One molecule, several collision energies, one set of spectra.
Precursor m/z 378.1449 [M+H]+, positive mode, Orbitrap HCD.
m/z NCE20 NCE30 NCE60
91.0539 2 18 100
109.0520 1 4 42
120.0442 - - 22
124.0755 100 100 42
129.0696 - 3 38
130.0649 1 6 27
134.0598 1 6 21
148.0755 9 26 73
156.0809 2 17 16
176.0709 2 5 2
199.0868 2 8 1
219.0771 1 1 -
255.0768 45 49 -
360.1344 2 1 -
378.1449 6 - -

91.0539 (C7H7+) becomes the base peak at high energy, while 124.0755 (C7H10NO+) holds that role at low energy.
1. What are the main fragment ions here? 255.0768 C14H11N2O3+, 148.0755 C9H10NO+, 134.0598 C8H8NO+, 130.0649 C9H8N+, 124.0755 C7H10NO+, 120.0442 C7H6NO+, 109.0520 C6H7NO+, 91.0539 C7H7+
2. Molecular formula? C21H19N3O4
3. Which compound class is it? Carboxylic acids and derivatives / Amino acids, peptides, and analogues
4. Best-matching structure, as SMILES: CN1C(=O)C(NC(=O)c2cc(Cc3ccccc3)on2)COc2ccccc21
